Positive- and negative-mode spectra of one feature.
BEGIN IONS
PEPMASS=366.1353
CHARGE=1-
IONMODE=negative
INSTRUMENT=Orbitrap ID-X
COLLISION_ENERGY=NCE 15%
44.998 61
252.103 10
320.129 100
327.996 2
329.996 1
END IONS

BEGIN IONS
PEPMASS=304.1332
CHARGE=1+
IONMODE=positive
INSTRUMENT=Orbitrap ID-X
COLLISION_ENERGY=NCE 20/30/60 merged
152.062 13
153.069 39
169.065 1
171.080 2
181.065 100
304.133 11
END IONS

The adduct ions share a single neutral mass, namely 321.1371 from 366.1353 as [M+HCOO]-, 321.1365 from 304.1332 as [M+H-H2O]+.
Formula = C20H19NO3
Fragments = from the [M+H-H2O]+ precursor, 181.065 C13H9O+, 153.069 C12H9+, 152.062 C12H8+
Smiles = c1ccoc1C(C)(O)CNC(=O)c1ccc(-c2ccccc2)cc1
